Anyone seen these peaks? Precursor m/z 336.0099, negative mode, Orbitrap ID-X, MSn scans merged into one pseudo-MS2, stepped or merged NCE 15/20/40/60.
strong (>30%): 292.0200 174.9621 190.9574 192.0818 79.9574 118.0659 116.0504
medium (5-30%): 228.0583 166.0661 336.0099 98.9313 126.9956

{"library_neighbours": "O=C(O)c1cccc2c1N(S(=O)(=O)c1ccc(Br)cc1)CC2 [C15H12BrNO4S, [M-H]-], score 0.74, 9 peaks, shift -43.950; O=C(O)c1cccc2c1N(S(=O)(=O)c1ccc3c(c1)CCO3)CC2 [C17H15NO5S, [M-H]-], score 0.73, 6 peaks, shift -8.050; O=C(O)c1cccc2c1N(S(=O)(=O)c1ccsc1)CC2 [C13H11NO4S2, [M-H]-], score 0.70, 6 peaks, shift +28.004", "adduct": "[M-H]-", "formula": "C15H12ClNO4S", "neutral_losses": "CO2 (carbon dioxide) to 292.0200", "smiles": "O=C(O)c1cccc2c1N(S(=O)(=O)c1ccccc1Cl)CC2"}
